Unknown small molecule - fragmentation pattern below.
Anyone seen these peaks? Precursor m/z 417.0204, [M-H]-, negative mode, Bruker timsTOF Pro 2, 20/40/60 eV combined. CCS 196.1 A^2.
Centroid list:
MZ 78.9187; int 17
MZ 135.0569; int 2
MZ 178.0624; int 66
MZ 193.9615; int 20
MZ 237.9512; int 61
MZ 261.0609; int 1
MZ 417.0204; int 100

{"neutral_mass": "418.0277", "precursor_ion": "C17H14BrN4O4-", "fragments": "237.9512 C9H5BrNO2-, 193.9615 C8H5BrN-, 178.0624 C8H8N3O2-", "diagnostic_ions": "78.9187 = bromide", "formula": "C17H15BrN4O4", "rdbe": "12", "groups": "amide, benzene ring, aryl bromide", "smiles": "NC(=O)c1cc(NC(=O)CNC(=O)c2cccc(Br)c2)cc(C(N)=O)c1"}
